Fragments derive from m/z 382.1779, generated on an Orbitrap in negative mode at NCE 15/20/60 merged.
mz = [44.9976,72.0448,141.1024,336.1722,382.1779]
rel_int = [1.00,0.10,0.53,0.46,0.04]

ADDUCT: [M+HCOO]-
FORMULA: C17H24FN3O3
FRAGMENTS: 336.1722 C17H23FN3O3-
SMILES: CCOc1ccc(CNC(=O)N2CCCC(C(=O)NC)C2)cc1F
